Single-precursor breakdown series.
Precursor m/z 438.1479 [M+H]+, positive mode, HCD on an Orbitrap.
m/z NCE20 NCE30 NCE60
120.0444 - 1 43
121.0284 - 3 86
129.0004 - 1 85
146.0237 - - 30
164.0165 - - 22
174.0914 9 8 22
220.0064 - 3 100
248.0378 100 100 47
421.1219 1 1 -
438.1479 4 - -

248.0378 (C12H10NO3S+) dominates at low energy and 220.0064 (C10H6NO3S+) at high energy.
Composition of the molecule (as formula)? C23H23N3O4S. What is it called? N-(4-{[2-(5-METHOXY-1H-INDOL-3-YL)ETHYL]CARBAMOYL}PHENYL)-5,6-DIHYDRO-1,4-OXATHIINE-2-CARBOXAMIDE. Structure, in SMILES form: COc1ccc2[nH]cc(CCNC(=O)c3ccc(NC(=O)C4=CSCCO4)cc3)c2c1.
